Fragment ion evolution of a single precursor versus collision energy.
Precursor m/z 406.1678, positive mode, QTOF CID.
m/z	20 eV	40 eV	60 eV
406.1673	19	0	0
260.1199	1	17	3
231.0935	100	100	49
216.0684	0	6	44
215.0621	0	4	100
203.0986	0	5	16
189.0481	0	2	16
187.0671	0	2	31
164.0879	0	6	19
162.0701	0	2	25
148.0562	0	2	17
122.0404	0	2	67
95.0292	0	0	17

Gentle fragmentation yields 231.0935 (C13H12FN2O+) as the main ion, while stronger fragmentation makes 215.0621 (C12H8FN2O+) the main ion.
1. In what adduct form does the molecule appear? [M+H]+
2. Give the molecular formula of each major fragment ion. 260.1199 C14H15FN3O+; 231.0935 C13H12FN2O+; 215.0621 C12H8FN2O+; 203.0986 C12H12FN2+; 189.0481 C10H6FN2O+; 187.0671 C11H8FN2+; 95.0292 C6H4F+
3. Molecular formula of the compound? C22H20FN5O2
4. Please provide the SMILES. CC(C)c1c(C(=O)NCc2nc(-c3ccccc3)no2)cnn1-c1ccc(F)cc1
